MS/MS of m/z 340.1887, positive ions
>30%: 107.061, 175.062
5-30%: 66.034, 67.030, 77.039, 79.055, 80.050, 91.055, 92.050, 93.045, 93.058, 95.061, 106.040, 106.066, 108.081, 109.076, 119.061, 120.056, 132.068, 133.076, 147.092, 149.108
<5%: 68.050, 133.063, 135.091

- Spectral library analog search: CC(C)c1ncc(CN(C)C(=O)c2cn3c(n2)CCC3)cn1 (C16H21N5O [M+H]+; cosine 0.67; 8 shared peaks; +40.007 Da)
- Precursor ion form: [M+H]+
- Determine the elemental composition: C17H21N7O
- Present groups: amide, pyrrolidine, pyrazole, pyrimidine
- What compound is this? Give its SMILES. c1c(C)nc2nc(C(=O)N3CCCC3c3cn(C)nc3C)nn2c1C
- What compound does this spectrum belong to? 4-(1-{5,7-dimethyl-[1,2,4]triazolo[1,5-a]pyrimidine-2-carbonyl}pyrrolidin-2-yl)-1,3-dimethyl-1H-pyrazole
- Which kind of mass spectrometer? Bruker timsTOF Pro 2
- Which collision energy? 60 eV
- CCS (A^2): 178.2
